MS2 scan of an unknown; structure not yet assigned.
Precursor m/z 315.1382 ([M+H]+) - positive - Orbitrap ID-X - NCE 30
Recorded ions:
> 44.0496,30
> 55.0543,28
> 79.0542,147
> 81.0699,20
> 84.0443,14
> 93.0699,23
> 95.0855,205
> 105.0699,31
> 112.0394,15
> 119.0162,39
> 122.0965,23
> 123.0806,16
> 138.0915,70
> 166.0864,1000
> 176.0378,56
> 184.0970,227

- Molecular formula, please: C14H22N2O4S
- Canonical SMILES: CN(C(=O)N1CC2C3CCC(O3)C2C1)C1CCS(=O)(=O)C1
